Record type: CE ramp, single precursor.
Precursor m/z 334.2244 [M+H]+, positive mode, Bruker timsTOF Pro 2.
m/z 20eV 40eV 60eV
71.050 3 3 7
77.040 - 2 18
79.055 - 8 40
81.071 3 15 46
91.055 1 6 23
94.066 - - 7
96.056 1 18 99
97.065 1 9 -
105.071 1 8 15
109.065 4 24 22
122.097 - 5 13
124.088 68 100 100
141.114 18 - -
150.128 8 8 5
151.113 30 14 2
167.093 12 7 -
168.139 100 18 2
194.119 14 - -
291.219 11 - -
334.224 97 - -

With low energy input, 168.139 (C10H18NO+) is the prominent product ion; with high energy input, 124.088 (C6H10N3+) is.
{"formula": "C17H27N5O2", "smiles": "CCn1nc(C)c(CNC(=O)N2CC3(CCC3)C2C2CCCO2)n1"}
